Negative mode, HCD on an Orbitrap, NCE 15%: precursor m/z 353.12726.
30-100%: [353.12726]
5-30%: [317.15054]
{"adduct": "[M+Cl]-", "formula": "C17H22N2O4", "smiles": "O=C(NC1(CO)CCOCC1)c1cccc(N2CCCC2=O)c1"}
